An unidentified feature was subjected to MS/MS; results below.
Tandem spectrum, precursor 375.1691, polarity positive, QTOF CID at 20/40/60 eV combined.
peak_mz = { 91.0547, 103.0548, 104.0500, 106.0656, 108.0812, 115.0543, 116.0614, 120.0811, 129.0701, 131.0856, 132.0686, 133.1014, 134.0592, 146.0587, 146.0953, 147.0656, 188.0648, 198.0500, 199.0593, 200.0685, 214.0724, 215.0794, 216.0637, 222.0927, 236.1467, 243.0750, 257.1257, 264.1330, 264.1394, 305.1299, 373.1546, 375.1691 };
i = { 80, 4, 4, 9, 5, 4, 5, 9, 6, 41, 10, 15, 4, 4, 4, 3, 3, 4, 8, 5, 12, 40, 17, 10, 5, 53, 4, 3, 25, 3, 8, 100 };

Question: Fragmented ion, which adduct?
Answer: [M+H]+
Question: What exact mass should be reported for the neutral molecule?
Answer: 374.1606
Question: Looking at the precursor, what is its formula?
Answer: C21H22F3N2O+
Question: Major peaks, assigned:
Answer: 215.0794 C10H10F3N2+; 131.0856 C10H11+; 91.0547 C7H7+
Question: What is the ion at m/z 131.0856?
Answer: C10H11+
Question: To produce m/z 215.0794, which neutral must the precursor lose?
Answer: C11H12O
Question: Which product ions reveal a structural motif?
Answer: 91.0547 = benzyl/tropylium
Question: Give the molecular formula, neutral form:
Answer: C21H21F3N2O
Question: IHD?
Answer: 11
Question: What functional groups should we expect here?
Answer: amide, tertiary amine, benzene ring, trifluoromethyl
Question: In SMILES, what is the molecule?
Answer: O=C(Nc1cccc2c1CN(CC(F)(F)F)C2)C(c1ccccc1)C1CC1
